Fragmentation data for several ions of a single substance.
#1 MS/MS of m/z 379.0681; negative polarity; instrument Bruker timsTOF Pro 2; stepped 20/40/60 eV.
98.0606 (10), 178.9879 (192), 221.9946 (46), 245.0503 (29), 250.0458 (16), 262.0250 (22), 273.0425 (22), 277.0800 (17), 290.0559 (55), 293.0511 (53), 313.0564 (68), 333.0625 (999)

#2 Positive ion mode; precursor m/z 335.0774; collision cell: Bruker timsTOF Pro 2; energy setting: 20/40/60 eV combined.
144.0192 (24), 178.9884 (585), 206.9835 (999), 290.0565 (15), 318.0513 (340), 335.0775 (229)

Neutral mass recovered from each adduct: 334.0699 from 379.0681 as [M+HCOO]-, 334.0701 from 335.0774 as [M+H]+.
{"formula": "C14H14ClF3N2O2", "fragments": "from the [M+HCOO]- precursor, 333.0625 C14H13ClF3N2O2-; 313.0564 C14H12ClF2N2O2-; 290.0559 C13H12ClF3NO-; 221.9946 C8H4ClF3NO-; 178.9879 C7H3ClF3-", "name": "(3S,4S)-1-[4-chloro-3-(trifluoromethyl)benzoyl]-4-methylpyrrolidine-3-carboxamide", "smiles": "CC1CN(C(=O)c2ccc(Cl)c(C(F)(F)F)c2)CC1C(N)=O"}
